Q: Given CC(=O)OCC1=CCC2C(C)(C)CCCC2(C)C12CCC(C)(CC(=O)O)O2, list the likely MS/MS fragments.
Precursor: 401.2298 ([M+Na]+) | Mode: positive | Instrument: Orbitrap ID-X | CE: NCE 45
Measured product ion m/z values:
m/e, intensity, Annotation
341.208, 100, C20H30NaO3+
83.010, 32, C2H4NaO2+
401.232, 23, C22H34NaO5+
81.070, 18, C6H9+
